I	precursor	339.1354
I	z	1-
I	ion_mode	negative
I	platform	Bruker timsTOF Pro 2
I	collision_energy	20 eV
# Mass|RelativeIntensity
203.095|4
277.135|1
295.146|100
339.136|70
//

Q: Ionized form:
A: [M-H]-
Q: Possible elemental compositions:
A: C19H20N2O4 (+1.1 ppm), C17H25FN2S2 (-4.8 ppm), C14H29ClN2OS2 (+5.0 ppm), C17H17FN6O (-6.2 ppm); 62 CHNOPSFCl formulas within 10 ppm
Q: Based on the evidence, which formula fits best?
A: C19H20N2O4
Q: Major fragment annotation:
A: 295.146 C18H19N2O2-; 203.095 C12H13NO2-
Q: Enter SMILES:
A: O=C(O)c1ccc(C(=O)N(Cc2ccncc2)CC2CCCO2)cc1
